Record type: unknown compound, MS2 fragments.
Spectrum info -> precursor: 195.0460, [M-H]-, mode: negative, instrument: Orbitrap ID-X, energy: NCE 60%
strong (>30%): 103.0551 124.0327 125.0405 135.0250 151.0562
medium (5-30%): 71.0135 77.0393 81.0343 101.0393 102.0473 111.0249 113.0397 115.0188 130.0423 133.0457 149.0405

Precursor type [M-H]-; M(neutral) = 195.0460 + 1.0073 = 196.0533 Da.
Against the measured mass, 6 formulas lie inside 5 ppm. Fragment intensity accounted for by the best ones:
C10H9FO3 -1.5 ppm, 100%
C5H10ClFN4O +2.9 ppm, 23%
C13H8O2 +4.3 ppm, 26%
Only C10H9FO3 explains m/z 135.0250, assigning it to C8H4FO-; C13H8O2 does not.
Highest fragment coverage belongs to C10H9FO3, which deviates by -1.5 ppm and has RDBE 6.
So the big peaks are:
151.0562 C9H8FO-, loss of carbon dioxide (CO2)
149.0405 C9H6FO-, loss of formic acid (or H2O + CO) (CH2O2)
135.0250 C8H4FO-, loss of C2H4O2
125.0405 C7H6FO-, loss of C3H2O2
124.0327 C7H5FO-, loss of C3H3O2
111.0249 C6H4FO-, loss of C4H4O2
103.0551 C8H7-, loss of C2HFO3
Which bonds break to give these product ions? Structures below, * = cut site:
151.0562 *C1CCc2cc(F)ccc2O1
149.0405 *C1CCc2cc(F)ccc2O1
135.0250 *CCc1cc(F)ccc1O*
125.0405 *Cc1cc(F)ccc1O*
So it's O=C(O)C1CCc2cc(F)ccc2O1, which fits C10H9FO3.
